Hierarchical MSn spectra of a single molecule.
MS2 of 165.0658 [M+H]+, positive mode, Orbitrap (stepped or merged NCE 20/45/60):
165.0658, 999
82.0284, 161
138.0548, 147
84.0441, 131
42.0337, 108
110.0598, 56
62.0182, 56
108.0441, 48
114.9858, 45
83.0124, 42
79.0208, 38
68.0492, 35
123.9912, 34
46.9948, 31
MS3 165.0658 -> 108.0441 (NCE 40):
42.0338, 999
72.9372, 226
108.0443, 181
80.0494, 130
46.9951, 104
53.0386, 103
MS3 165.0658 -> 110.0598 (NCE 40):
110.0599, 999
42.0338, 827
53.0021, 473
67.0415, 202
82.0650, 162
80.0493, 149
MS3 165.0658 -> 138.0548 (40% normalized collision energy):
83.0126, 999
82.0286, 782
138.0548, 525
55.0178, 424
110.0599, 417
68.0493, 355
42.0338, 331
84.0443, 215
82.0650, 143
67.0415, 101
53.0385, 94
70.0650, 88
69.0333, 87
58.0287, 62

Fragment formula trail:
C8H9N2O2+ -(C2H3NO)-> C6H6NO+
C8H9N2O2+ -(C2HNO)-> C6H8NO+
C8H9N2O2+ -(CHN)-> C7H8NO2+
1. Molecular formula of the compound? C8H8N2O2
2. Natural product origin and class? Alkaloids / Nicotinic acid alkaloids
3. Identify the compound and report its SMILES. COc1ccn(C)c(=O)c1C#N
4. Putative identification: Ricinine
